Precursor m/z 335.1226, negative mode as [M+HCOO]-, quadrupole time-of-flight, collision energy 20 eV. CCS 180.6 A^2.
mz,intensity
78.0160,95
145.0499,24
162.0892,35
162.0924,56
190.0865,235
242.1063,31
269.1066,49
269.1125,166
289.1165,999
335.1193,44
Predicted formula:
C13H17F3N2O2
Output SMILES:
CCOCc1ccc(CNC(=O)NCC(F)(F)F)cc1
